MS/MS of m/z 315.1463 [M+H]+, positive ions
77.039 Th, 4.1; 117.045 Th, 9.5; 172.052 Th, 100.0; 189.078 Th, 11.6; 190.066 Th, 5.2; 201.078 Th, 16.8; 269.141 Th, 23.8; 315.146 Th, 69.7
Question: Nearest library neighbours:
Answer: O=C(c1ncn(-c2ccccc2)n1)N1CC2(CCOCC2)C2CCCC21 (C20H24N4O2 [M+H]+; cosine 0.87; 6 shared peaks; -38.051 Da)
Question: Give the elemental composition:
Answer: C16H18N4O3
Question: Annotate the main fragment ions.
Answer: 269.141 C15H17N4O+, 201.078 C10H9N4O+, 172.052 C9H6N3O+
Question: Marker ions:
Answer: 77.039 = phenyl
Question: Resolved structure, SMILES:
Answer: CC1(C(=O)O)CCN(C(=O)c2ncn(-c3ccccc3)n2)CC1
Question: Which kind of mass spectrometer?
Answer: Bruker timsTOF Pro 2
Question: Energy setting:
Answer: 20/40/60 eV combined
